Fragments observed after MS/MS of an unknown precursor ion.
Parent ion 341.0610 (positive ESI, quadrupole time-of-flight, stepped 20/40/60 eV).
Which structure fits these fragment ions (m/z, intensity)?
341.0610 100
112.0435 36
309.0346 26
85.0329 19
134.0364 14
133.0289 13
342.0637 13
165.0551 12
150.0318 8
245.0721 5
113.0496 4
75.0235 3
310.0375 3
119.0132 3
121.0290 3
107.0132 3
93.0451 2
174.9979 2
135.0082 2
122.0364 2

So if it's [M+H]+, the molecule itself is 341.0610 - 1.0073 = 340.0537 Da.
Got 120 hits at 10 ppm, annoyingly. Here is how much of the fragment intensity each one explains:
C13H11F2N4O3P +0.1 ppm, 91%
C12H7F3N6O3 +1.6 ppm, 91%
C9H8F4N6O4 -1.7 ppm, 91%
C14H13FN2O5S +2.4 ppm, 91%
Coverage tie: C14H13FN2O5S and C12H7F3N6O3. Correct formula C14H13FN2O5S, mass error +2.4 ppm, RDBE 9.
Main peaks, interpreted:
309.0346 C13H10FN2O4S+, loss of methanol (CH4O)
165.0551 C9H9O3+, loss of C5H5FN2O2S
134.0364 C8H6O2+, loss of C6H8FN2O3S
133.0289 C8H5O2+, loss of C6H9FN2O3S
Solution: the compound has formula C14H13FN2O5S and SMILES c1(F)cnccc1NS(=O)(=O)c1ccc(C(=O)OC)c(OC)c1.
